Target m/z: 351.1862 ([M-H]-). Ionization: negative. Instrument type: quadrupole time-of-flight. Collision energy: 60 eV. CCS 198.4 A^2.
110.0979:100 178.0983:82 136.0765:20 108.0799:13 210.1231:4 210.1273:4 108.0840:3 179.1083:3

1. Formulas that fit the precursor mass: C17H34ClO3P (+0.2 ppm), C17H28N4O2S (+0.5 ppm), C14H26F6N2O (-4.1 ppm), C16H33ClN2O2S (-4.7 ppm), C19H26F2N2O2 (-7.8 ppm); 37 CHNOPSFCl formulas within 10 ppm
2. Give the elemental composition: C17H28N4O2S
3. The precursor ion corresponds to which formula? C17H27N4O2S-
4. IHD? 6
5. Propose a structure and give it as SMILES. COCCN(C(=O)Nc1nnc(C2CCCCC2)s1)C1CCCC1
